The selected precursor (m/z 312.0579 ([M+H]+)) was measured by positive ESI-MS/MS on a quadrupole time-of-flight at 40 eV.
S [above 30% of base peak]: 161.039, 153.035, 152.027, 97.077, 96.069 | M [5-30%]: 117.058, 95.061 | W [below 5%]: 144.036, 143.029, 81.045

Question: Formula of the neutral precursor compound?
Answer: C13H14ClN3O2S
Question: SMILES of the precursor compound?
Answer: Cc1n[nH]c(C)c1S(=O)(=O)N1CCc2cc(Cl)ccc21
